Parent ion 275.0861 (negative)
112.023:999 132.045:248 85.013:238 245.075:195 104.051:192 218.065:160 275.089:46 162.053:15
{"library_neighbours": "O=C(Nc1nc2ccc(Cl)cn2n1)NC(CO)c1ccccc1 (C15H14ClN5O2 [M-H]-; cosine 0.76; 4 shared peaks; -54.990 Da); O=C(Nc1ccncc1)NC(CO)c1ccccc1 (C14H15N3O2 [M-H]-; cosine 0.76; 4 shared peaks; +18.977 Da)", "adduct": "[M-H]-", "formula": "C14H16N2O2S", "fragments": "245.075 C13H13N2OS-; 132.045 C8H6NO-; 112.023 C5H6NS-", "smiles": "CCc1ncsc1C(=O)NC(CO)c1ccccc1", "instrument": "Bruker timsTOF Pro 2", "collision_energy": "20 eV", "ccs": "164.9"}
